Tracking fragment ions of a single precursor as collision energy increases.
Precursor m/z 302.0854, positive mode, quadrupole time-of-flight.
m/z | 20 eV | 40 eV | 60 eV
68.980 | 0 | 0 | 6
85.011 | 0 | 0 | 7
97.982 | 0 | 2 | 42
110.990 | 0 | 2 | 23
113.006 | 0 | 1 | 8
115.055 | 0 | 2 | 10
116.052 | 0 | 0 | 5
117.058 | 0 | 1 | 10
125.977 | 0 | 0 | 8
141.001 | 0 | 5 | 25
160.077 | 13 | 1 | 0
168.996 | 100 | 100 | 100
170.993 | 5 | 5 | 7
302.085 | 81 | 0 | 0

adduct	[M+H]+
fragments	168.996 C7H5O3S+; 160.077 C10H10NO+; 141.001 C6H5O2S+; 115.055 C9H7+; 110.990 C5H3OS+; 97.982 C4H2OS+
formula	C16H15NO3S
name	methyl 5-(2-methyl-2,3-dihydro-1H-indole-1-carbonyl)thiophene-2-carboxylate
smiles	C(=O)(OC)c1ccc(C(=O)N2c3ccccc3CC2C)s1
